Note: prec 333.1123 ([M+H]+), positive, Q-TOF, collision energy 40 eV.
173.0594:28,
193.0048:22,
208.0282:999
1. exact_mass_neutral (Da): 332.1040
2. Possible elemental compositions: C13H18ClFN4O3 (-0.4 ppm), C16H17ClN4O2 (+3.1 ppm), C14H21O7P (+7.6 ppm), C11H15ClF2N8 (-7.8 ppm), C12H23F2O4PS (+8.3 ppm); 83 CHNOPSFCl formulas within 10 ppm
3. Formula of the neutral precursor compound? C16H17ClN4O2
4. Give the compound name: 3-amino-N-{3-[(4-chlorophenyl)methyl]oxolan-3-yl}pyrazine-2-carboxamide
5. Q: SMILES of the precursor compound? C1CC(Cc2ccc(Cl)cc2)(NC(=O)c2nccnc2N)CO1
